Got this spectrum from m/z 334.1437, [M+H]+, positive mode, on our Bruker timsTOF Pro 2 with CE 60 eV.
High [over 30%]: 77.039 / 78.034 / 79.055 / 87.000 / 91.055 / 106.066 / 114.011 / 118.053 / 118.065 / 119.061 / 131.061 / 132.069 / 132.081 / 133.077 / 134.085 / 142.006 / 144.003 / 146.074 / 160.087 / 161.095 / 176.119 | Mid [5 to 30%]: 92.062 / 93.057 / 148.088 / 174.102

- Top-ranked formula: C16H20ClN5O
- What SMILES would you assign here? N1(C(=O)c2cc(Cl)cn2C)CCCC1c1ccc(N(C)C)nn1
- Name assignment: 6-[1-(4-chloro-1-methyl-1H-pyrrole-2-carbonyl)pyrrolidin-2-yl]-N,N-dimethylpyridazin-3-amine
